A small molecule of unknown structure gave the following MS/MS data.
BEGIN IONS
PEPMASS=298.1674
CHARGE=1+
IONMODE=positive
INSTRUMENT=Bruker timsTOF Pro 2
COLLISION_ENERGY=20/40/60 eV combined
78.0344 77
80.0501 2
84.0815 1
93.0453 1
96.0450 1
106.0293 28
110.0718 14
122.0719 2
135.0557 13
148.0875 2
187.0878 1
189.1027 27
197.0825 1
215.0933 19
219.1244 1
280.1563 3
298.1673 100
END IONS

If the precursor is [M+H]+, then M = 298.1674 - 1.0073 = 297.1601 Da.
Even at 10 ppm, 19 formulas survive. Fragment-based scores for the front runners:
C13H20FN5O2 +0.1 ppm, 90%
C14H24N3O2P -1.6 ppm, 99%
C16H19N5O +3.9 ppm, 100%
C13H23N5OS -7.4 ppm, 87%
Rather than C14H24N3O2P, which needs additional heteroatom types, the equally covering C16H19N5O is selected (+3.9 ppm, RDBE 10).
Product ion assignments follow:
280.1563 C16H18N5+, loss of water (H2O)
189.1027 C11H13N2O+, loss of C5H7N3
135.0557 C7H7N2O+, loss of C9H13N3
110.0718 C5H8N3+, loss of C11H12N2O
106.0293 C6H4NO+, loss of C10H16N4
78.0344 C5H4N+, loss of C11H16N4O
These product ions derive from n1nc(NC2CCN(C(=O)c3ccccn3)CC2)ccc1C, molecular formula C16H19N5O.
